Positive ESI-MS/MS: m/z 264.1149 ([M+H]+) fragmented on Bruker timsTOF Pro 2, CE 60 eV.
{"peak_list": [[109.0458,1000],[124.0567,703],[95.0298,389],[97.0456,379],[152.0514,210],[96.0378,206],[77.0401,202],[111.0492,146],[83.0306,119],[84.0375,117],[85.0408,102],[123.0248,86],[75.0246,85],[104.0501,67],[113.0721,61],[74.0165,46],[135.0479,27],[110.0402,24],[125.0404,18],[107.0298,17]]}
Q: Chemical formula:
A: C13H14FN3O2
Q: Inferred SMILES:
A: C(=O)(COc1cnn(CC)c1)Nc1cccc(F)c1
